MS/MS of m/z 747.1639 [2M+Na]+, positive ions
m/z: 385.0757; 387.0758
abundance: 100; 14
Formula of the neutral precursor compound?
C16H18N4O2S2
Ion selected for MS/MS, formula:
C32H36N8NaO4S4+
Which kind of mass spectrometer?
Bruker timsTOF Pro 2
Collision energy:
20 eV
Collision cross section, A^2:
252.9
